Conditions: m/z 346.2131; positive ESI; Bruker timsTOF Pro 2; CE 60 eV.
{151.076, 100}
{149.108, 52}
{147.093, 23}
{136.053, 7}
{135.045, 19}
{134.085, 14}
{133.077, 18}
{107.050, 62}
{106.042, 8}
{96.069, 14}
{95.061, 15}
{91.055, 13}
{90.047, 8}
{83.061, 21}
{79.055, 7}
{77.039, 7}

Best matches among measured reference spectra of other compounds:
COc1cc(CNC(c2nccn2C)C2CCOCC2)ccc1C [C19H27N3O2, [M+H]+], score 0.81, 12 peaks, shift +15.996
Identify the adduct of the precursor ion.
[M+H]+
Formulas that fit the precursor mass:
C19H27N3O3 (+1.7 ppm), C13H28N7O2P (+4.7 ppm), C24H27NO (-10.0 ppm); 27 CHNOPSFCl formulas within 10 ppm
Q: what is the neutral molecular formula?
C19H27N3O3
Connectivity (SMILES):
COc1ccc(CNC(c2nccn2C)C2CCOCC2)cc1OC
